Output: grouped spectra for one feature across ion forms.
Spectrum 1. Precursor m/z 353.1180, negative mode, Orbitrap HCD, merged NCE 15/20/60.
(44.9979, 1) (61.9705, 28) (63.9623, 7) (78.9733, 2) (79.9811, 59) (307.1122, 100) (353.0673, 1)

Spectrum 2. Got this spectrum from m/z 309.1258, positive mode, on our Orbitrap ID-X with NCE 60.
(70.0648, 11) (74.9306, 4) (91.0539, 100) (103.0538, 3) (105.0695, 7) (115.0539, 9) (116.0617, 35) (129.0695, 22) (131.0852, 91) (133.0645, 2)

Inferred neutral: 308.1198 from 353.1180 as [M+HCOO]-, 308.1185 from 309.1258 as [M+H]+
- what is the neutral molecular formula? C15H20N2O3S
- Key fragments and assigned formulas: from the [M+HCOO]- precursor, 307.1122 C15H19N2O3S-, 79.9811 H2NO2S-, 63.9623 O2S-, 61.9705 NOS-
- Give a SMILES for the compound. Cc1cccc(C2(C(=O)N3CCC(S(N)(=O)=O)C3)CC2)c1
- Name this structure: 1-[1-(3-methylphenyl)cyclopropanecarbonyl]pyrrolidine-3-sulfonamide
